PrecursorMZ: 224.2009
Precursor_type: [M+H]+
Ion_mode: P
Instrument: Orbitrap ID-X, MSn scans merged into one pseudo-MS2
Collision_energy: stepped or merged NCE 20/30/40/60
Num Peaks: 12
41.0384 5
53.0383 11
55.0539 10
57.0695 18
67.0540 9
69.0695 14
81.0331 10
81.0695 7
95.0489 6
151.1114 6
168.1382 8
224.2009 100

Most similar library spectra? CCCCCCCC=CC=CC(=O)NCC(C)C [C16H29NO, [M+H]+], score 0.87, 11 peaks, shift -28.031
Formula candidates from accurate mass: C14H25NO (0.0 ppm)
Formula: C14H25NO
What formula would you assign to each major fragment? 81.0331 C5H5O+, 69.0695 C5H9+, 57.0695 C4H9+, 55.0539 C4H7+, 53.0383 C4H5+
Class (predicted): Lipids and lipid-like molecules > Fatty Acyls
Natural-product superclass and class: Fatty acids > Fatty amides
SMILES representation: CCCCCC=CC=CC(=O)NCC(C)C
Known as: Pellitorine
Which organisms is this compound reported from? Piper longum, Zanthoxylum gilletii, Piper nigrum, Piper glaberrimum and 35 more
